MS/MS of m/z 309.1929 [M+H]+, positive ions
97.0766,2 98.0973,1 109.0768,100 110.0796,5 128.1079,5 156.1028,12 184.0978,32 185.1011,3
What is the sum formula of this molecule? C15H24N4O3. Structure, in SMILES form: C(NC(=O)CN1CCCCC(OC)C1=O)c1cn(C)nc1C. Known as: N-[(1,3-dimethyl-1H-pyrazol-4-yl)methyl]-2-(3-methoxy-2-oxoazepan-1-yl)acetamide. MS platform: Bruker timsTOF Pro 2. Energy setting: 20 eV. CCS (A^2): 168.6.
